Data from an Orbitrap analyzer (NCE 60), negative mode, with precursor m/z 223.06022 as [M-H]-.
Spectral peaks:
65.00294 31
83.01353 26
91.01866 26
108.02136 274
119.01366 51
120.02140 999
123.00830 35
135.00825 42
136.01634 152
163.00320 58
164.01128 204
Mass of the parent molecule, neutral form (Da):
224.0685
Which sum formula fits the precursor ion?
C11H11O5-
Product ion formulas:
164.01128 C8H4O4-, 163.00320 C8H3O4-, 136.01634 C7H4O3-, 135.00825 C7H3O3-, 123.00830 C6H3O3-, 120.02140 C7H4O2-, 119.01366 C7H3O2-, 108.02136 C6H4O2-
What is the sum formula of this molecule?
C11H12O5
Chemical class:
Organoheterocyclic compounds > Benzopyrans > 2-benzopyrans
Groups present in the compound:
lactone; phenol; alcohol; methoxy; benzene ring
Q: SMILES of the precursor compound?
COc1cc(O)c2c(c1)C(O)C(C)OC2=O
